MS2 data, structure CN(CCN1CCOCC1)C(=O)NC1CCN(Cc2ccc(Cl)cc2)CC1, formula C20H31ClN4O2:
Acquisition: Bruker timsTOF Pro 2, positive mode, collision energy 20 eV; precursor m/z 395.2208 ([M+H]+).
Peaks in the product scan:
tall (over 30%): m/z 145.1338 [C7H17N2O+] 251.0949 [C13H16ClN2O+] 395.2213 [C20H32ClN4O2+]
medium (5 to 30%): m/z 308.1529 [C16H23ClN3O+]
short (up to 5%): m/z 114.0917 [C6H12NO+] 125.0158 [C7H6Cl+] 208.0888 [C12H15ClN+]
CCS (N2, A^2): 207.5
